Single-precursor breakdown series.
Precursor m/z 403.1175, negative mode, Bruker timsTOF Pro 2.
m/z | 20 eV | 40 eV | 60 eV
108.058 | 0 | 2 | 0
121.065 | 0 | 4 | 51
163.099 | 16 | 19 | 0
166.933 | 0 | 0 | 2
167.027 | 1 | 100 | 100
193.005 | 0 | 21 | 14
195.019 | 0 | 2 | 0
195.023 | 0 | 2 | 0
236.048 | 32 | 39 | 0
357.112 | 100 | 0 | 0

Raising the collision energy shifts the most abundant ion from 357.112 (C18H18ClN4O2-) to 167.027 (C9H8ClO-).
Adduct	[M+HCOO]-
Fragments	357.112 C18H18ClN4O2-, 236.048 C12H11ClNO2-, 193.005 C10H6ClO2-, 167.027 C9H8ClO-, 163.099 C8H11N4-, 121.065 C8H9O-
Formula	C18H19ClN4O2
Smiles	O=C(C1CCOc2ccc(Cl)cc21)N1CCn2c(nnc2C2CC2)C1
Name	7-(6-chloro-3,4-dihydro-2H-1-benzopyran-4-carbonyl)-3-cyclopropyl-5H,6H,7H,8H-[1,2,4]triazolo[4,3-a]pyrazine
